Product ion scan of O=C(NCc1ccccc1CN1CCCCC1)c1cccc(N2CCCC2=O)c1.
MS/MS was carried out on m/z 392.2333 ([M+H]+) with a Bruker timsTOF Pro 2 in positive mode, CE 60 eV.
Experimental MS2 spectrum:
#M/Z, Abund %
160.077, 100
188.072, 46
105.070, 18
132.045, 11
115.055, 9
132.082, 9
117.058, 7
117.070, 7
104.050, 6
118.066, 5
